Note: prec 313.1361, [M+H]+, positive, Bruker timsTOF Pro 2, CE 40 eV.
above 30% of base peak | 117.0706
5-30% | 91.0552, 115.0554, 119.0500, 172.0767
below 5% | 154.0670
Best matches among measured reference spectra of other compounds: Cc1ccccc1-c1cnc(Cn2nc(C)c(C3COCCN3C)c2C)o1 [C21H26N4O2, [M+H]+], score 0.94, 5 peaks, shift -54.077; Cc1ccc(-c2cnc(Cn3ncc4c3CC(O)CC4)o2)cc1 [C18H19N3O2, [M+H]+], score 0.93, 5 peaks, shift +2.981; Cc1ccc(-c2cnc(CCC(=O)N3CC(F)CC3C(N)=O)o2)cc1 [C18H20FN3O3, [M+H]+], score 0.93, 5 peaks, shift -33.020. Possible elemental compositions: C12H23Cl2FN4 (+1.4 ppm), C12H25ClN2O3S (+4.4 ppm), C18H17FN2O2 (+4.5 ppm), C10H21FN4O4S (+6.6 ppm), C17H25ClOS (-8.5 ppm); 41 CHNOPSFCl formulas within 10 ppm. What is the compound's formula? C18H17FN2O2. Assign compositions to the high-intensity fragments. 154.0670 C8H9FNO+. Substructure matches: methoxy, aniline nitrogen, benzene ring, aryl fluoride. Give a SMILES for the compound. c1(NCc2ncc(-c3ccc(C)cc3)o2)cc(F)cc(OC)c1.
